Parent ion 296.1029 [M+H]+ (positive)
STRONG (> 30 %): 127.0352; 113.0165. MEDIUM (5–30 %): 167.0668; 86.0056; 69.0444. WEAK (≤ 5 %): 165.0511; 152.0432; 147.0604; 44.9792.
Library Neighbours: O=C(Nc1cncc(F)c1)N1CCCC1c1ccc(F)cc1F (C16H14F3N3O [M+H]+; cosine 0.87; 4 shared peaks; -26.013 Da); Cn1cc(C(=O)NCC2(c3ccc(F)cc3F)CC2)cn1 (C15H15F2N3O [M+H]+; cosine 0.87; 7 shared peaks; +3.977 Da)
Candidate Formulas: C14H15F2N3S (+0.5 ppm), C11H22ClN3S2 (+4.3 ppm), C9H10FN9O2 (+5.0 ppm); 19 CHNOPSFCl formulas within 5 ppm
Formula: C14H15F2N3S
Class: Benzenoids / Tetralins
Smiles: NCc1c[nH]c(=S)n1C1CCc2c(F)cc(F)cc2C1
Name: Nepicastat
Instrument: Orbitrap ID-X
Collision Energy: NCE 60
